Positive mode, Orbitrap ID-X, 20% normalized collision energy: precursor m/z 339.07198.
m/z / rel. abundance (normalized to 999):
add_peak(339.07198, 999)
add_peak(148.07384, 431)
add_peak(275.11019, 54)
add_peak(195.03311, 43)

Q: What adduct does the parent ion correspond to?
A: [M+H]+
Q: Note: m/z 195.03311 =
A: C7H7N4OS+
Q: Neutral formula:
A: C14H12F2N4O2S
Q: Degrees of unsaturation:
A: 10
Q: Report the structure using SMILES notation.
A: Cc1cc2ncc(NS(=O)(=O)Cc3cc(F)ccc3F)cn2n1
